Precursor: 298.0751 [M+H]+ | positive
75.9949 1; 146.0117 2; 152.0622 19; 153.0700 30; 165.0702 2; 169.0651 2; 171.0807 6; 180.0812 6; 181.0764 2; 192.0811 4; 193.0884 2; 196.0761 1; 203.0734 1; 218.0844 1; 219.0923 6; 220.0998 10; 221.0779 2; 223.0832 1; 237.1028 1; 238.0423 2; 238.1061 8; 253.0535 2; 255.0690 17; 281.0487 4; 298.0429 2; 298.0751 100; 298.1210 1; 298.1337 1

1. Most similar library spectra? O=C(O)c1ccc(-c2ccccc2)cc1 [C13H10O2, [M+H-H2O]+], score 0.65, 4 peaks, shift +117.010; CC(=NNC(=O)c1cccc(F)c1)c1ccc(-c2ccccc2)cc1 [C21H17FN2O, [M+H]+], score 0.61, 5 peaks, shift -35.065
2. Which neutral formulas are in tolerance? C13H13ClFN3O2 (-0.7 ppm), C10H16FNO6S (-1.4 ppm), C16H12ClN3O (+3.1 ppm), C8H16ClF4N3S (-3.8 ppm), C9H14F2N3O4P (-4.0 ppm); 21 CHNOPSFCl formulas within 5 ppm
3. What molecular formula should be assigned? C16H12ClN3O
4. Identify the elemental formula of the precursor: C16H13ClN3O+
5. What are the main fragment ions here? 281.0487 C16H10ClN2O+; 255.0690 C15H12ClN2+; 220.0998 C15H12N2+; 219.0923 C15H11N2+; 153.0700 C12H9+; 152.0622 C12H8+
6. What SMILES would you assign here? Nc1nc(=O)n(-c2cccc(-c3ccccc3)c2)cc1Cl
7. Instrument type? Orbitrap ID-X
8. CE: merged NCE 20/60
